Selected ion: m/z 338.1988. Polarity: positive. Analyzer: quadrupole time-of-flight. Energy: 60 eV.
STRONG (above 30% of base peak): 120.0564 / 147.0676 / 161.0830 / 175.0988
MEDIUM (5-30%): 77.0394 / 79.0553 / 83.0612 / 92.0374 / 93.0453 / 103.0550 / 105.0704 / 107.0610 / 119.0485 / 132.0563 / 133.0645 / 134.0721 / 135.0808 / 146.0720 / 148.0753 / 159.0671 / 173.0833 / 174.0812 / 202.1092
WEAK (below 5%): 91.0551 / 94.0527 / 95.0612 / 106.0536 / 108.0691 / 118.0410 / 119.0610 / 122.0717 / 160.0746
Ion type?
[M+H]+
What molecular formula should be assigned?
C19H23N5O
Elucidated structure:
n12ccnc1ccc(N1CCN(C(C)c3cccc(OC)c3)CC1)n2
